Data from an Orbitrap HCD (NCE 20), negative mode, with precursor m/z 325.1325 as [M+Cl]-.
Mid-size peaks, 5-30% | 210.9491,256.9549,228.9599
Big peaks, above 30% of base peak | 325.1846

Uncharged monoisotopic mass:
290.1630
Anyone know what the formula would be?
C16H22N2O3
